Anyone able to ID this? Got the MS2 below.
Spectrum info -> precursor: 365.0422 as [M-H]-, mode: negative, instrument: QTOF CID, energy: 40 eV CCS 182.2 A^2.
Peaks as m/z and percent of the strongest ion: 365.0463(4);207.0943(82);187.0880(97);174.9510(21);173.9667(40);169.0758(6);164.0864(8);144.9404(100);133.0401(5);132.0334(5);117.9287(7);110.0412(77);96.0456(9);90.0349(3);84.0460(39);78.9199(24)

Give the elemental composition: C15H16BrFN4O. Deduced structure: C1(C(=O)NCc2[nH]ncc2Br)CCN(c2ccccc2F)C1.
